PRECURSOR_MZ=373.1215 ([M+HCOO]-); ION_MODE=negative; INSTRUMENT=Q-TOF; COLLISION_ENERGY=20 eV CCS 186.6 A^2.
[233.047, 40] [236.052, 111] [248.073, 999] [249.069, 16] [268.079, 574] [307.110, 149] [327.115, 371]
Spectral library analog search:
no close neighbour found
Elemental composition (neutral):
C15H18F2N2O4
Translate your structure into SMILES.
COc1c(F)ccc(F)c1C(=O)N1CCCC(O)(CC(N)=O)C1
What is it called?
2-[1-(3,6-difluoro-2-methoxybenzoyl)-3-hydroxypiperidin-3-yl]acetamide
